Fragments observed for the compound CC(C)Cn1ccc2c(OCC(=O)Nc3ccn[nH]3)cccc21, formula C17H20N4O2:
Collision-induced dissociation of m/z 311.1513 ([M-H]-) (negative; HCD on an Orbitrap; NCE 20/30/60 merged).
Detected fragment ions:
strong (>30%): 131.037 188.107 [C12H14NO-] 253.145 [C15H17N4-] 311.151 [C17H19N4O2-]
medium (5-30%): 108.020 [C4H2N3O-] 122.035 [C5H4N3O-] 196.074
weak (<5%): 41.998 [CNO-]
